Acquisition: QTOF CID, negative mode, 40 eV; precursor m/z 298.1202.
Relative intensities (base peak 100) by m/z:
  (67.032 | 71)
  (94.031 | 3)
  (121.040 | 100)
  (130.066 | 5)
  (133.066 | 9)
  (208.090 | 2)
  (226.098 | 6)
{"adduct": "[M-H]-", "fragments": "133.066 C9H9O-; 121.040 C6H5N2O-; 67.032 C3H3N2-", "formula": "C16H17N3O3", "rdbe": "10", "groups": "carboxylic acid, amide, benzene ring, pyrazole", "smiles": "O=C(O)c1cccc2c1CCN(C(=O)CCn1cccn1)C2"}
